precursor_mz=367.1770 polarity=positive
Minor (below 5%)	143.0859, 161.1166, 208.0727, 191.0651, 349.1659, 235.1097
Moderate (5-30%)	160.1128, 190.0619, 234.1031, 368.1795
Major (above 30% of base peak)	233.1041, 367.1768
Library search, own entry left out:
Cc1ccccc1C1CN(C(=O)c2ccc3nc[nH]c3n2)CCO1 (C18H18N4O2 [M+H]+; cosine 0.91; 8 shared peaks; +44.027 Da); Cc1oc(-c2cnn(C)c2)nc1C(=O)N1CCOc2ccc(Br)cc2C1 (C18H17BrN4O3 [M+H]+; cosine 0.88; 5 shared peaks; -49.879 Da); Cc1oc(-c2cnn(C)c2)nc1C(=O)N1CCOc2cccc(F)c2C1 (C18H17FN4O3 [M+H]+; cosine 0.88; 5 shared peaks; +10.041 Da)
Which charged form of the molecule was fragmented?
[M+H]+
So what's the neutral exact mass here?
366.1692
Molecular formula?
C20H22N4O3
Identify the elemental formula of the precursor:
C20H23N4O3+
Main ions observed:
233.1041 C11H13N4O2+; 190.0619 C9H8N3O2+; 160.1128 C11H14N+
Which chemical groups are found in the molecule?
amide, benzene ring, morpholine, pyrazole
Assigned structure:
Cc1oc(-c2cnn(C)c2)nc1C(=O)N1CCOC(C)(c2ccccc2)C1
MS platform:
Bruker timsTOF Pro 2
Collision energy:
20 eV
CCS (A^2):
186.2
